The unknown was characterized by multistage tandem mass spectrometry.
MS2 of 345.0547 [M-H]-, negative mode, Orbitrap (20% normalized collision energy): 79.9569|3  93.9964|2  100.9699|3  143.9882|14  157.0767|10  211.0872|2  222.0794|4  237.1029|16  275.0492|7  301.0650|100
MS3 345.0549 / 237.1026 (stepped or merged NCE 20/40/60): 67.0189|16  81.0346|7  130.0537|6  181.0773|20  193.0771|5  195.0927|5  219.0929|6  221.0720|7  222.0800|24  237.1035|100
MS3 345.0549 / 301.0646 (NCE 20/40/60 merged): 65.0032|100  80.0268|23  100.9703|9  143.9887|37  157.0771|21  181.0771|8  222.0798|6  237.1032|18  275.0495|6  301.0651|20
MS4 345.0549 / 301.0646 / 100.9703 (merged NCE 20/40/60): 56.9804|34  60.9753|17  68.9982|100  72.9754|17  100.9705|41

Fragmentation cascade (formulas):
C16H13N2O5S-, minus CO2 gives C15H13N2O3S-
1. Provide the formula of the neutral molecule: C16H14N2O5S
2. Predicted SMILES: Cc1oc(C(=O)O)cc1S(=O)(=O)N(C)c1cccc2cccnc12
